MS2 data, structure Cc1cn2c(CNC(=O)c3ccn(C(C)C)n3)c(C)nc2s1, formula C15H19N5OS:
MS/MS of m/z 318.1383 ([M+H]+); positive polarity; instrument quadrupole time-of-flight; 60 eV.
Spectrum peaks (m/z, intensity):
    165.0487 | 100%
    95.0246 | 48%
    153.0492 | 19%
    151.0332 | 14%
    125.0192 | 14%
    208.0548 | 10%
    139.0332 | 10%
    152.0408 | 10%
    138.0378 | 7%
    124.0221 | 6%
    137.0717 | 4%
    98.0064 | 4%
    106.0657 | 4%
    110.0063 | 3%
    164.0412 | 3%
    150.0252 | 3%
    73.0113 | 3%
    107.0729 | 2%
    123.0144 | 2%
    182.0752 | 2%
Collision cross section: 179.9
